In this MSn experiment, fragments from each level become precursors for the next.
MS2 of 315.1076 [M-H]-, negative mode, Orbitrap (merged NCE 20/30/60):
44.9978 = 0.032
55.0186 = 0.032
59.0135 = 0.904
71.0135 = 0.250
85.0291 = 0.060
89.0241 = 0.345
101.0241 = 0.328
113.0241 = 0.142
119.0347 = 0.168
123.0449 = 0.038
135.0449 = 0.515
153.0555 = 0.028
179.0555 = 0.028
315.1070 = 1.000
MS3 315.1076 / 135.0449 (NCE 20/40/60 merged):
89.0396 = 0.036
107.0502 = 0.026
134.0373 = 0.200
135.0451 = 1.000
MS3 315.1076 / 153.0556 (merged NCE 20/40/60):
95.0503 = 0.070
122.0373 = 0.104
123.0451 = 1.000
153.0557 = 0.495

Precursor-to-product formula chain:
C14H19O8-, minus C6H12O6 gives C8H7O2-
C14H19O8-, minus C6H10O5 gives C8H9O3-
- Anyone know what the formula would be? C14H20O8
- Propose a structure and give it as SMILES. OCC1OC(OCCc2ccc(O)c(O)c2)C(O)C(O)C1O
- Give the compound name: dopaol beta-D-glucoside
- Reported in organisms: Sargentodoxa cuneata, Marchantia polymorpha, among others
